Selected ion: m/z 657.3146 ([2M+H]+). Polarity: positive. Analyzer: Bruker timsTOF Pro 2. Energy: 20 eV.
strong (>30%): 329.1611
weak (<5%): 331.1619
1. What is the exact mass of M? 328.1535
2. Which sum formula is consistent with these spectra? C17H20N4O3
3. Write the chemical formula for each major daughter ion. 329.1611 C17H21N4O3+
